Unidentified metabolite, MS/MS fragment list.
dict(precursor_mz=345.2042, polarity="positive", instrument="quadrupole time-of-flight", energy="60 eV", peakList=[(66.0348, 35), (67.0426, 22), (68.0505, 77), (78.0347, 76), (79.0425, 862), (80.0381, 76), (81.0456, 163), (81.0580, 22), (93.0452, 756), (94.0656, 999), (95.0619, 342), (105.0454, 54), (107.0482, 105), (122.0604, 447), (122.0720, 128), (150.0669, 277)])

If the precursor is [M+H]+, then M = 345.2042 - 1.0073 = 344.1969 Da.
formula_candidates=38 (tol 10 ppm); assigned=C17H24N6O2; error=+2.5 ppm; rdbe=9
Fragment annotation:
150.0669 C7H8N3O+, loss of C10H17N3O
122.0604 C7H8NO+, loss of C10H17N5O
95.0619 C5H7N2+, loss of C12H18N4O2
94.0656 C6H8N+, loss of C11H17N5O2
93.0452 C5H5N2+, loss of C12H20N4O2
81.0456 C4H5N2+, loss of C13H20N4O2
79.0425 C5H5N+, loss of C12H20N5O2
Likely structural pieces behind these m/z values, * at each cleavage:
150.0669 *C(=O)c1ccc(N(C)C)nn1
81.0456 *c1ccc(*)nn1
The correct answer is N,N-dimethyl-6-{3-[5-(propan-2-yl)-1,2,4-oxadiazol-3-yl]piperidine-1-carbonyl}pyridazin-3-amine, C17H24N6O2, SMILES CC(C)c1nc(C2CCCN(C(=O)c3ccc(N(C)C)nn3)C2)no1.
Stereo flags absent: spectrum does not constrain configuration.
